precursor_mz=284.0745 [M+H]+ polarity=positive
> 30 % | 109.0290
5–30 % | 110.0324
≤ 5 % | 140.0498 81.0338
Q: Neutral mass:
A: 283.0667
Q: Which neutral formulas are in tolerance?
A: C9H13N7S2 (-0.6 ppm), C16H13NO2S (+1.9 ppm), C12H13NO7 (-7.0 ppm), C10H18ClNO4S (+9.6 ppm); 33 CHNOPSFCl formulas within 10 ppm
Q: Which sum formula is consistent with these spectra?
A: C16H13NO2S
Q: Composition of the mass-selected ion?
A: C16H14NO2S+
Q: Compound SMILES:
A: Cc1occc1C(=O)Nc1ccccc1-c1cccs1
Q: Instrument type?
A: Bruker timsTOF Pro 2
Q: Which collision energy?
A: 60 eV
Q: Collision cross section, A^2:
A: 158.8
